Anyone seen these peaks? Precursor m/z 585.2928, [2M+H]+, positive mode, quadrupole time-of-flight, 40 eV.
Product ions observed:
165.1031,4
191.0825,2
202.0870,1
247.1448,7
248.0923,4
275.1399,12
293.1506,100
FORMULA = C15H20N2O4
PRECURSOR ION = C30H41N4O8+
GROUPS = carboxylic acid, amide, benzene ring
SMILES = N(C)(C)C(=O)c1ccc(NC(=O)CC(C)(C)C(=O)O)cc1
NAME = 3-{[4-(dimethylcarbamoyl)phenyl]carbamoyl}-2,2-dimethylpropanoic acid
